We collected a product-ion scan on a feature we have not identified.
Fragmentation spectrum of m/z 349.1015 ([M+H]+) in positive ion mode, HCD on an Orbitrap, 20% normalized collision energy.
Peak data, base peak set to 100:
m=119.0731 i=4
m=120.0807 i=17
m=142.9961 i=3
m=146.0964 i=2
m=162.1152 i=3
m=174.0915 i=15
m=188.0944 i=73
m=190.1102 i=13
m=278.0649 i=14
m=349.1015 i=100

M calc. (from [M+H]+): 349.1015 - 1.0073 = 348.0942 Da
Within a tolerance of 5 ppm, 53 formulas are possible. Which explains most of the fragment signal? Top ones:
C17H17FN2O3S -0.5 ppm, 100%
C10H17N6O6P -1.4 ppm, 100%
C11H17ClN6O5 -1.9 ppm, 100%
Fragments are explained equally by C17H17FN2O3S and C10H17N6O6P; identified formula C17H17FN2O3S (-0.5 ppm, RDBE 10).
Major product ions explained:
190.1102 C11H14N2O+, loss of C6H4FO2S
188.0944 C11H12N2O+, loss of C6H6FO2S
174.0915 C11H12NO+, loss of C6H6FNO2S
162.1152 C10H14N2+, loss of C7H4FO3S
120.0807 C8H10N+, loss of C9H8FNO3S
119.0731 C8H9N+, loss of C9H9FNO3S
Fragmentation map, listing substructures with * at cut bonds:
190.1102 *NC1CCN(c2ccc(C)cc2)C1=O
188.0944 *NC1CCN(c2ccc(C)cc2)C1=O
174.0915 *C1CCN(c2ccc(C)cc2)C1=O
120.0807 *CN(*)c1ccc(C)cc1
Matched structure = 3-FLUORO-N-[1-(4-METHYLPHENYL)-2-OXOPYRROLIDIN-3-YL]BENZENE-1-SULFONAMIDE, C17H17FN2O3S, Cc1ccc(N2CCC(NS(=O)(=O)c3cccc(F)c3)C2=O)cc1
Without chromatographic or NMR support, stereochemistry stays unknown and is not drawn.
